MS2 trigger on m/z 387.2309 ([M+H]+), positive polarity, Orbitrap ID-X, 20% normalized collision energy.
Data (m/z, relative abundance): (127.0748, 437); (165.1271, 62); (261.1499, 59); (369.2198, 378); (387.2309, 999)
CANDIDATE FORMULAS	C19H34N2O4S (-0.8 ppm), C14H35ClN6O2S (+1.4 ppm), C16H32F2N2O6 (+2.0 ppm), C23H26N6 (+4.5 ppm); 33 CHNOPSFCl formulas within 5 ppm
FORMULA	C19H34N2O4S
FRAGMENTS	369.2198 C19H33N2O3S+; 165.1271 C11H17O+; 127.0748 C7H11O2+
NEUTRAL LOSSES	H2O (water) to 369.2198
GROUPS	amide; alcohol; morpholine
SMILES	CC(C)(C)CCC1(O)CC(C(=O)N2CCOC3(CCS(=N)(=O)CC3)C2)C1
